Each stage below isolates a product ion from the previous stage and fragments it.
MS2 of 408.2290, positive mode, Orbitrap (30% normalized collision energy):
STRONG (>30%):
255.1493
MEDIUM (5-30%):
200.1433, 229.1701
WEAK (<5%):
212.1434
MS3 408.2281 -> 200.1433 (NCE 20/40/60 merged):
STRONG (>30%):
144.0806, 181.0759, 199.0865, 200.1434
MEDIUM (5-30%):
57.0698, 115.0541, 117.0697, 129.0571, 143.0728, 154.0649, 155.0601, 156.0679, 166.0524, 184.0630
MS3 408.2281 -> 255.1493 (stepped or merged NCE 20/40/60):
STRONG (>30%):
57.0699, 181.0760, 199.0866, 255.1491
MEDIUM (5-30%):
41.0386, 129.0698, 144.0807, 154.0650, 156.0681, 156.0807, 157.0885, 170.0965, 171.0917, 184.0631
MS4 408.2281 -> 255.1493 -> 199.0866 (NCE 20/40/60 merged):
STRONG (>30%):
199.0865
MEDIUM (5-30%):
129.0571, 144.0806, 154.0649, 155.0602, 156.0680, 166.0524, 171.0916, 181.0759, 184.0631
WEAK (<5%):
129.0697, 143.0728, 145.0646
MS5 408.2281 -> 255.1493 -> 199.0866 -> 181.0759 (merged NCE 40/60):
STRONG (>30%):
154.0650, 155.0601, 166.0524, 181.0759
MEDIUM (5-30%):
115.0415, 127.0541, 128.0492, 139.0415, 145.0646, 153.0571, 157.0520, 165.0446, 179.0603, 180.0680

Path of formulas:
C24H30N3O3+ -(C10H12N2O3)-> C14H18N+
C24H30N3O3+ -(C8H11NO2)-> C16H19N2O+ -(C4H8)-> C12H11N2O+ -(H2O)-> C12H9N2+
Q: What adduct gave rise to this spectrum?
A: [M+H]+
Q: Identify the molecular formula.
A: C24H29N3O3
Q: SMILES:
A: COc1ccc(OC)c(NC(=O)N2CCc3cn(CC(C)C)c4cccc(c34)C2)c1
